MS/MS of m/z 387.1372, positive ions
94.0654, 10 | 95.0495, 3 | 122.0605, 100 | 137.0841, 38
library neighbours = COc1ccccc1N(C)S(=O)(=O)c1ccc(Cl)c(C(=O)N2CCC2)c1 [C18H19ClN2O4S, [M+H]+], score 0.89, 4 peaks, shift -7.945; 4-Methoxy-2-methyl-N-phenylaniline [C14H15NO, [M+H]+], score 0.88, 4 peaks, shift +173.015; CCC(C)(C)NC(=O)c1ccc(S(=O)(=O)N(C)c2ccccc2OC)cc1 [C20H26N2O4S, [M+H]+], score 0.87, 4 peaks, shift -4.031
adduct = [M+H]+
neutral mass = 386.1300
candidate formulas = C20H22N2O4S (-0.3 ppm), C9H22ClF3N6O5 (+1.8 ppm), C17H23FN2O5S (-3.2 ppm); 73 CHNOPSFCl formulas within 5 ppm
formula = C20H22N2O4S
rdbe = 11
smiles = COc1ccccc1N(C)S(=O)(=O)c1ccc2c(c1)N(C(=O)C1CC1)CC2
instrument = Orbitrap ID-X
collision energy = NCE 60%
